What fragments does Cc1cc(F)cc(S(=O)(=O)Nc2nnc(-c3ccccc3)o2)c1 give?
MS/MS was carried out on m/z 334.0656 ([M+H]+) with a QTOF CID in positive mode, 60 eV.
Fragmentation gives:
109.045 | 100 C7H6F+; 83.029 | 57; 118.053 | 21 C7H6N2+; 77.039 | 15 C6H5+
91.042 | 14; 89.039 | 6 C7H5+; 105.034 | 5; 103.042 | 3
